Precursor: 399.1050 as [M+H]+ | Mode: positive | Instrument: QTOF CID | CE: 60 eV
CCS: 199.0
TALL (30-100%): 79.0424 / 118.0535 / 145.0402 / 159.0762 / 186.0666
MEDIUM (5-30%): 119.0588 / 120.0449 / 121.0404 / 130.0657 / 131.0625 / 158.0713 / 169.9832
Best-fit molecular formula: C20H19ClN4OS
Structure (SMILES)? Cc1c(C(=O)N2CCC(C)Sc3ccc(Cl)cc32)cnn1-c1ccncc1
Compound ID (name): 7-chloro-2-methyl-5-[5-methyl-1-(pyridin-4-yl)-1H-pyrazole-4-carbonyl]-2,3,4,5-tetrahydro-1,5-benzothiazepine
